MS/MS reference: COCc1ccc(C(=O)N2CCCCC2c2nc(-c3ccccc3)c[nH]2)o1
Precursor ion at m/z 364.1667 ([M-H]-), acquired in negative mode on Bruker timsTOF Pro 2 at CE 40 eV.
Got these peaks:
111.045 22
156.070 3
182.085 14
193.078 11
195.092 4
209.109 100
252.115 55
364.169 5
Collision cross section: 196.0
